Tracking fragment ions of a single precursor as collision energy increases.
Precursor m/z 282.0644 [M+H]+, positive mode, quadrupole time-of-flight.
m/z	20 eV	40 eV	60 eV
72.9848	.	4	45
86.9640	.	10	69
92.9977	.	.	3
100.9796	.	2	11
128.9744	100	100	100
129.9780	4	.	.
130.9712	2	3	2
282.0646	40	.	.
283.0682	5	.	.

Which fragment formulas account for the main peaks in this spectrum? 128.9744 C5H2ClO2+; 100.9796 C4H2ClO+; 72.9848 C3H2Cl+. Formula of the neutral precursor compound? C12H12ClN3O3. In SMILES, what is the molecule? n1c(C)noc1C1CCN(C(=O)c2ccoc2Cl)C1.
